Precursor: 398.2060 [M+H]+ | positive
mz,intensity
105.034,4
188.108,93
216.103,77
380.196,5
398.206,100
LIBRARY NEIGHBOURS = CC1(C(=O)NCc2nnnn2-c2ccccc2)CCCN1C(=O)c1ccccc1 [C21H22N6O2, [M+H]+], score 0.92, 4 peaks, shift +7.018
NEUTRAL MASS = 397.1977
FORMULA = C20H26F3N3O2
PRECURSOR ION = C20H27F3N3O2+
FRAGMENTS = 380.196 C20H25F3N3O+; 216.103 C13H14NO2+
RDBE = 8
SMILES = CC1(C(=O)NCC2CCN(CC(F)(F)F)C2)CCCN1C(=O)c1ccccc1
INSTRUMENT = Bruker timsTOF Pro 2
COLLISION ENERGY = 20 eV
CCS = 182.9
